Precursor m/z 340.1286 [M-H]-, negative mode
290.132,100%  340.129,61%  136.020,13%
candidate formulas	C16H18F3N3O2 (+2.2 ppm), C14H29ClNO2PS (+4.0 ppm), C13H19N5O6 (+6.9 ppm), C12H25Cl2N5O2 (-7.8 ppm); 56 CHNOPSFCl formulas within 10 ppm
formula	C16H18F3N3O2
precursor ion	C16H17F3N3O2-
smiles	n1c(C(C)C)cc(C(=O)Nc2ccc(F)cc2OC(F)F)n1CC
instrument	Bruker timsTOF Pro 2
collision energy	20 eV
ccs	178.1
